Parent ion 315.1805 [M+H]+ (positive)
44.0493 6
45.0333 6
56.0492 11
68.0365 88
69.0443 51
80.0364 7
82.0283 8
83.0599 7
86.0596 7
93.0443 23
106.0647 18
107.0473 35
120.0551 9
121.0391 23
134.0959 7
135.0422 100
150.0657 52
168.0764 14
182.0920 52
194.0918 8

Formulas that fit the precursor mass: C12H22F4N4O (+0.8 ppm), C14H28F2O3S (+1.6 ppm), C17H22N4O2 (-3.3 ppm), C11H27ClN4O4 (+3.6 ppm), C8H24FN8O2P (-3.7 ppm); 16 CHNOPSFCl formulas within 5 ppm. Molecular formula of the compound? C17H22N4O2. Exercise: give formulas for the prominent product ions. 182.0920 C8H12N3O2+; 150.0657 C7H8N3O+; 135.0422 C6H5N3O+. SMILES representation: COCc1nc(OC)cc(N2CC(C)(C)C2c2cccnc2)n1. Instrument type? Orbitrap ID-X. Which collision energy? NCE 60.
